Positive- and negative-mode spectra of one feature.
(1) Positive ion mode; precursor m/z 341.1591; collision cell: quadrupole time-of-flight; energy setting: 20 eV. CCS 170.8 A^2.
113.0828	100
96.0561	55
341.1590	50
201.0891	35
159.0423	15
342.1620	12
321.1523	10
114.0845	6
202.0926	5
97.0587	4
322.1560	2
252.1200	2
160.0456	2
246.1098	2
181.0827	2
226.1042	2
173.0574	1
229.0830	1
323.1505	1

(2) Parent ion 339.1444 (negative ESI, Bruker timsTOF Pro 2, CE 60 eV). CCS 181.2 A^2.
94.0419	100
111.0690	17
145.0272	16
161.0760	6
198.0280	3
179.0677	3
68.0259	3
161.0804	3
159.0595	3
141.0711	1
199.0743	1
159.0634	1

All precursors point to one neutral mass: 340.1518 from 341.1591 as [M+H]+, 340.1517 from 339.1444 as [M-H]-.
formula	C16H19F3N4O
fragments	from the [M-H]- precursor, 179.0677 C11H9F2-, 161.0760 C11H10F-, 145.0272 C7H4F3-
smiles	CCC(Cc1ccc(C(F)(F)F)cc1)C(=O)NC(C)c1nc[nH]n1
